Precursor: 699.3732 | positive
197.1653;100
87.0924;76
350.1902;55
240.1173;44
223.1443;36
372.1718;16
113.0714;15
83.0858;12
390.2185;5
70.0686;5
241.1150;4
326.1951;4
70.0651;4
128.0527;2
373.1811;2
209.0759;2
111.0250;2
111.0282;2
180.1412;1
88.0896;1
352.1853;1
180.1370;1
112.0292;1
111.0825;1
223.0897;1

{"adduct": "[2M+H]+", "formula": "C18H27N3O2S", "fragments": "240.1173 C11H18N3OS+, 197.1653 C11H21N2O+, 87.0924 C4H11N2+", "diagnostic_ions": "70.0651 = pyrrolinium (proline/pyrrolidine immonium)", "smiles": "O=C(NCCc1cccs1)NC1CCN(C(=O)C2CCCCC2)C1", "name": "1-(1-cyclohexanecarbonylpyrrolidin-3-yl)-3-[2-(thiophen-2-yl)ethyl]urea", "instrument": "Bruker timsTOF Pro 2", "collision_energy": "60 eV", "ccs": "260.3"}
